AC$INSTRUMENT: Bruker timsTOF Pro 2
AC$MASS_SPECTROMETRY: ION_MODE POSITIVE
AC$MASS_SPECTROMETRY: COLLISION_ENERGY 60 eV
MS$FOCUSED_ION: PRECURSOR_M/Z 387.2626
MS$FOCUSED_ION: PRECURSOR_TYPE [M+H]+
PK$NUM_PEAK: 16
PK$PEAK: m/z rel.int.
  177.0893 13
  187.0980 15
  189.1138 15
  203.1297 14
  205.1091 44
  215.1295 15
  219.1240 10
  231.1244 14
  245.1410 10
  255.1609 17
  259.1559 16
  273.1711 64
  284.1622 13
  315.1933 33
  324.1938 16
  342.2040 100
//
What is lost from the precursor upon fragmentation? C2H7N (dimethylamine or ethylamine) to 342.2040
Candidate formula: C19H30N8O
Key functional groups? alcohol; tertiary amine; piperidine; pyrrolidine; pyrimidine
Structure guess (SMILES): CN(C)CC1CC(O)CN1c1cc(N2CCC(Cn3cncn3)CC2)ncn1
